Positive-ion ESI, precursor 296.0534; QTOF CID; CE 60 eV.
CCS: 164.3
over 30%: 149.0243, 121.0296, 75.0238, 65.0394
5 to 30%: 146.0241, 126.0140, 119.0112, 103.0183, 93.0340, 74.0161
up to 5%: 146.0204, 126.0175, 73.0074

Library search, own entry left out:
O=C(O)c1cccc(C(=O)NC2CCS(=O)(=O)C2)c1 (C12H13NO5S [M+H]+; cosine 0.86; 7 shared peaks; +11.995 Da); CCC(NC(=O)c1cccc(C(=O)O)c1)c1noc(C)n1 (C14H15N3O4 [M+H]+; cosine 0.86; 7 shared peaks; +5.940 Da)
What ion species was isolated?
[M+H]+
Candidate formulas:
C14H8F3NO3 (+1.7 ppm), C9H9ClF3N5O (+4.6 ppm), C7H11F2N7S2 (-8.2 ppm); 62 CHNOPSFCl formulas within 10 ppm
Based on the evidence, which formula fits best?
C14H8F3NO3
Top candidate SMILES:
O=C(O)c1cccc(C(=O)Nc2cc(F)c(F)cc2F)c1
